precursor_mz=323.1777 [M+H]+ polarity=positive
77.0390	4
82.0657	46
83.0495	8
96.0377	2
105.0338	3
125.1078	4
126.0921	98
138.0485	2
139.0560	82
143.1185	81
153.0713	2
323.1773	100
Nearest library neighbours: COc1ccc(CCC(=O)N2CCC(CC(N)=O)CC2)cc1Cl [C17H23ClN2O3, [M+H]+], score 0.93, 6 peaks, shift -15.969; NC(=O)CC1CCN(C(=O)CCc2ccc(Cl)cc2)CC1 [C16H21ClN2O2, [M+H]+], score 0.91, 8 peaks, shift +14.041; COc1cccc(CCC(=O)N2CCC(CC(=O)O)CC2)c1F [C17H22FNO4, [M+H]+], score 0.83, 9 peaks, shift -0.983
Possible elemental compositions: C17H23FN2O3 (+3.6 ppm), C14H28Cl2N4 (+4.1 ppm), C16H31ClO2S (-9.0 ppm); 31 CHNOPSFCl formulas within 10 ppm
Give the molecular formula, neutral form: C17H23FN2O3
Which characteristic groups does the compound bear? amide; methoxy; benzene ring; piperidine; aryl fluoride
Candidate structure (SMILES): C1CC(CC(N)=O)CCN1C(=O)CCc1ccc(OC)c(F)c1
Which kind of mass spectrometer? Bruker timsTOF Pro 2
Energy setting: stepped 20/40/60 eV
